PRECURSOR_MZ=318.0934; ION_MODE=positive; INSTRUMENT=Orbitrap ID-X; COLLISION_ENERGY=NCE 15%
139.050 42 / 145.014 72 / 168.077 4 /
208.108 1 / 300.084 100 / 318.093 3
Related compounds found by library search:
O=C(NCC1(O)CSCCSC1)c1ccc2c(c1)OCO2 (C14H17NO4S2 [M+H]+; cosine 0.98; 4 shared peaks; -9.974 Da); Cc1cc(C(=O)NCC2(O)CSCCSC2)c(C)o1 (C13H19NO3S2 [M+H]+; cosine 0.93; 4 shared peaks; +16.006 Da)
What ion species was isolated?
[M+H]+
Based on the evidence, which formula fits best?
C12H19N3O3S2
Which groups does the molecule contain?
amide, alcohol, methoxy, thioether, pyrazole
Suggested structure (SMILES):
COc1nn(C)cc1C(=O)NCC1(O)CSCCSC1
